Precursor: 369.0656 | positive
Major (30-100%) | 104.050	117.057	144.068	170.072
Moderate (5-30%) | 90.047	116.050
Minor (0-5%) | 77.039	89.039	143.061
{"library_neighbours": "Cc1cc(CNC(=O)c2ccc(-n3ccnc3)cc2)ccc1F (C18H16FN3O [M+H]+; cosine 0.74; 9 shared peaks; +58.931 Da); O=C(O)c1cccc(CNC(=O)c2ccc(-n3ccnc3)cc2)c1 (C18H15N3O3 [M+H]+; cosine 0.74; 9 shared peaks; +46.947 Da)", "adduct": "[M+H]+", "candidate_formulas": "C10H17F4N2O4PS (+0.1 ppm), C12H15F2N2O7P (-0.5 ppm), C17H12N4O4S (+1.1 ppm), C19H13ClF4O (-2.1 ppm); 168 CHNOPSFCl formulas within 10 ppm", "formula": "C17H12N4O4S", "diagnostic_ions": "77.039 = phenyl", "groups": "sulfonamide, benzene ring, pyrimidine", "name": "2-oxo-N-(2-phenylpyrimidin-5-yl)-2,3-dihydro-1,3-benzoxazole-6-sulfonamide", "smiles": "O=c1[nH]c2ccc(S(=O)(=O)Nc3cnc(-c4ccccc4)nc3)cc2o1", "instrument": "Bruker timsTOF Pro 2", "collision_energy": "60 eV", "ccs": "190.7"}
